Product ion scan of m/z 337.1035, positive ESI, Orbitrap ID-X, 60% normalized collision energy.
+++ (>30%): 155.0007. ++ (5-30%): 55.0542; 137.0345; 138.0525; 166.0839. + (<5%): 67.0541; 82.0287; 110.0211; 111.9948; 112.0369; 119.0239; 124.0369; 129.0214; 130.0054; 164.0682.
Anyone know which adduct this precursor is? [M+H]+. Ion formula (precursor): C13H17ClF3N4O+. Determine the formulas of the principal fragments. 166.0839 C7H11F3N+, 155.0007 C6H4ClN2O+, 138.0525 C5H7F3N+, 110.0211 C3H3F3N+, 55.0542 C4H7+. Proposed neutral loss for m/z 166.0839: C6H6ClN3O. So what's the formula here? C13H16ClF3N4O. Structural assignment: O=C(NCC1CCN(CC(F)(F)F)C1)Nc1cncc(Cl)c1.
